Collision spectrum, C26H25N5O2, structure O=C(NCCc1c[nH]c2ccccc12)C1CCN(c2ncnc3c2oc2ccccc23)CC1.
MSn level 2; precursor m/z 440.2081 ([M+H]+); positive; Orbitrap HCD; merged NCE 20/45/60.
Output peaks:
Tall (>30%): 198.0660 / 252.1130 / 280.1080 / 440.2073
Medium (5-30%): 144.0804 / 224.0819
Short (<5%): 112.0753 / 297.1347
